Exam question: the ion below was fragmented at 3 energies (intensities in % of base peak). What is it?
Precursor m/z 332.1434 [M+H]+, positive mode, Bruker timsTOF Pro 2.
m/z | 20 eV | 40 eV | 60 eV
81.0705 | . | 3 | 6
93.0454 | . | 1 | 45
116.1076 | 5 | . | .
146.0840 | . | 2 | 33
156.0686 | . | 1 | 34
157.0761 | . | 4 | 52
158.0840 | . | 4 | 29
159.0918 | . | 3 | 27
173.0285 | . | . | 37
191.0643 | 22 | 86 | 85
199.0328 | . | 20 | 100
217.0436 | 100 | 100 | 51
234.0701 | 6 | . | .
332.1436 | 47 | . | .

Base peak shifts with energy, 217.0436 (C11H9N2OS+) first, then 199.0328 (C11H7N2S+) at the top of the ramp.
Q: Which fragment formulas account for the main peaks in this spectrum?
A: 217.0436 C11H9N2OS+; 199.0328 C11H7N2S+; 191.0643 C10H11N2S+; 173.0285 C10H7NS+; 93.0454 C5H5N2+
Q: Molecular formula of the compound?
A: C17H21N3O2S
Q: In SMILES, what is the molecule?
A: Cc1cc(-c2ncccc2NC(=O)NC2(CO)CCCC2)cs1
Q: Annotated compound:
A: 3-[1-(hydroxymethyl)cyclopentyl]-1-[2-(5-methylthiophen-3-yl)pyridin-3-yl]urea
